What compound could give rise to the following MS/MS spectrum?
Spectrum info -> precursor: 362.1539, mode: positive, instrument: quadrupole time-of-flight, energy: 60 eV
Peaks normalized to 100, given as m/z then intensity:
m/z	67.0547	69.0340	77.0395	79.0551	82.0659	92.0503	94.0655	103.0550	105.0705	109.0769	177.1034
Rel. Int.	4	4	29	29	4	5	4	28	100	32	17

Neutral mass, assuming [M+H]+: 362.1539 - 1.0073 = 361.1466 Da.
10 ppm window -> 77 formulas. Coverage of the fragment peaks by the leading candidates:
C11H23N9OS2 -0.2 ppm, 100%
C18H21ClFN5 -0.9 ppm, 100%
C16H17F2N7O +1.0 ppm, 100%
C18H23N3O3S +1.7 ppm, 100%
The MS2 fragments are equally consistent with C18H23N3O3S and with C11H23N9OS2; C18H23N3O3S is the formula (+1.7 ppm, RDBE 9).
Main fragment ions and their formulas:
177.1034 C10H13N2O+, loss of C8H11NO2S
109.0769 C6H9N2+, loss of C12H15NO3S
105.0705 C8H9+, loss of C10H15N3O3S
103.0550 C8H7+, loss of C10H17N3O3S
82.0659 C5H8N+, loss of C13H16N2O3S
77.0395 C6H5+, loss of C12H19N3O3S; phenyl
67.0547 C5H7+, loss of C13H17N3O3S
Best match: N-[1-(5-cyclopropyl-1,2,4-oxadiazol-3-yl)cyclopentyl]-3,4-dimethylbenzene-1-sulfonamide (C18H23N3O3S), SMILES Cc1ccc(S(=O)(=O)NC2(c3noc(C4CC4)n3)CCCC2)cc1C
